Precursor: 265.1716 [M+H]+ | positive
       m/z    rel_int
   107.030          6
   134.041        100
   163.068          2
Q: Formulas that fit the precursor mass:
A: C17H25Cl (-0.6 ppm), C15H21FN2O (+2.0 ppm), C12H22F2N2O2 (-2.3 ppm), C14H26ClFO (-4.9 ppm); 9 CHNOPSFCl formulas within 10 ppm
Q: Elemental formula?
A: C15H21FN2O
Q: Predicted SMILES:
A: CCOCC(NCc1cc(C#N)ccc1F)C(C)C
Q: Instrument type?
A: Bruker timsTOF Pro 2
Q: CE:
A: 40 eV
Q: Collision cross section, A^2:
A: 165.0
